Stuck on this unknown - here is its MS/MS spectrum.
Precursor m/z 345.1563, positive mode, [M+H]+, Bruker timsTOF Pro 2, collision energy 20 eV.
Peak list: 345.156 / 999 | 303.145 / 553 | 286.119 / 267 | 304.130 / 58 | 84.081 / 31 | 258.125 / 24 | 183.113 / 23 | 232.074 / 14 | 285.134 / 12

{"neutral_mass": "344.1485", "precursor_ion": "C17H21N4O4+", "fragments": "303.145 C15H19N4O3+; 286.119 C15H16N3O3+; 84.081 C5H10N+", "formula": "C17H20N4O4", "smiles": "CC(=O)NC1CCCN(C(=O)COc2ccc(-c3nnco3)cc2)C1"}
